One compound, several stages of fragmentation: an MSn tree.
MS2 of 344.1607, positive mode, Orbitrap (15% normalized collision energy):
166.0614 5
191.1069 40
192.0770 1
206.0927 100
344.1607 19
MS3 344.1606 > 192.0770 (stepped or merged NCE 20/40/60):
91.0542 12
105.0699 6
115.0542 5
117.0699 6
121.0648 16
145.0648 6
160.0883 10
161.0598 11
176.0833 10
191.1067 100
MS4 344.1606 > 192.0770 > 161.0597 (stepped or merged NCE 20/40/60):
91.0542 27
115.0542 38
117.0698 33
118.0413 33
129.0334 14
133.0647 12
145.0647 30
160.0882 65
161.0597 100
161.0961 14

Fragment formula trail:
C18H22N3O4+ -(C9H12O2)-> C9H10N3O2+
Question: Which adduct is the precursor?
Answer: [M+H]+
Question: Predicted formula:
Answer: C18H21N3O4
Question: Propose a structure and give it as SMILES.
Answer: COc1ccc(OC)c(C2CCCN2C(=O)c2ccnc(OC)n2)c1
